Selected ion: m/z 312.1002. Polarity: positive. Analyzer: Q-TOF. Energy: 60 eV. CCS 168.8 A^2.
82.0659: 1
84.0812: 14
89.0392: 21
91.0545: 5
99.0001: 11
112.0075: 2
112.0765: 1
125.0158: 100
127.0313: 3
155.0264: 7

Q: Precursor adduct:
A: [M+H]+
Q: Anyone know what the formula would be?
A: C15H18ClNO4
Q: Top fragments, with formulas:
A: 125.0158 C7H6Cl+; 89.0392 C7H5+; 84.0812 C5H10N+
Q: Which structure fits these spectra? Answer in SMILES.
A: COc1ccc(Cl)cc1CC(=O)N1CCC(C)(C(=O)O)C1
Q: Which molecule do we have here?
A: 1-[2-(5-chloro-2-methoxyphenyl)acetyl]-3-methylpyrrolidine-3-carboxylic acid
